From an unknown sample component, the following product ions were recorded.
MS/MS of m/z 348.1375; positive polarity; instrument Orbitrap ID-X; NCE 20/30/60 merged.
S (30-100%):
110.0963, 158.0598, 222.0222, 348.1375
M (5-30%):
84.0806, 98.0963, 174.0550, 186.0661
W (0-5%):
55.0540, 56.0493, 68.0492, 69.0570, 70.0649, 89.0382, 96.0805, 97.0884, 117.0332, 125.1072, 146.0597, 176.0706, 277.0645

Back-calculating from [M+H]+, 348.1375 - 1.0073 yields a neutral mass of 347.1302 Da.
Q: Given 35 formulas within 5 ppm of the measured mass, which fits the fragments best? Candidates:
C17H21N3O3S -0.4 ppm, 100%
C15H15F2N7O -1.1 ppm, 96%
C17H18F5NO -1.8 ppm, 82%
C17H19ClFN5 -3.1 ppm, 94%
C17H21N3O3S (-0.4 ppm, RDBE 9) gives the best fit to the product ions.
Breaking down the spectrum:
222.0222 C10H8NO3S+, loss of C7H14N2
158.0598 C10H8NO+, loss of C7H14N2O2S
110.0963 C7H12N+, loss of C10H10N2O3S
98.0963 C6H12N+, loss of C11H10N2O3S
84.0806 C5H10N+, loss of C12H12N2O3S
Which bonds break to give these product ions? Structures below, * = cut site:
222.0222 *S(=O)(=O)c1ccc(-c2coc(C)n2)cc1
158.0598 *c1ccc(-c2coc(C)n2)cc1
110.0963 *CC(C*)N1CCCC1
84.0806 *C(*)N1CCCC1
This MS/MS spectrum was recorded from Cc1nc(-c2ccc(S(=O)(=O)N3CC(N4CCCC4)C3)cc2)co1, which has the formula C17H21N3O3S.
